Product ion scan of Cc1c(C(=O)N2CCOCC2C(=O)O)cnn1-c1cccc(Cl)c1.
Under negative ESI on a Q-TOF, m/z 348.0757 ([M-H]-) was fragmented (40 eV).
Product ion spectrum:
235.026 6
191.038 100 C10H8ClN2-
126.011 9
Collision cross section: 187.6
